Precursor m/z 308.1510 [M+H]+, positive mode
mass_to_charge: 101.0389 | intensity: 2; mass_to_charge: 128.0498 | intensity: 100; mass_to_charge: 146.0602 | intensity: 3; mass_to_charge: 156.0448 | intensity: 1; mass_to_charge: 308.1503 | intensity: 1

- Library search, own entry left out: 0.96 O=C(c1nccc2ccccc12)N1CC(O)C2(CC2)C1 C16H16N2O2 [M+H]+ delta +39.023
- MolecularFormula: C17H17N5O
- Please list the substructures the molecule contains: amide, benzene ring, pyridine, piperidine
- Which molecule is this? 2-[4-(4H-1,2,4-triazol-3-yl)piperidine-1-carbonyl]quinoline
- Translate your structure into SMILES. O=C(c1ccc2ccccc2n1)N1CCC(c2nnc[nH]2)CC1
- MS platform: Bruker timsTOF Pro 2
- Collision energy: 40 eV
- Collision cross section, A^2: 168.7
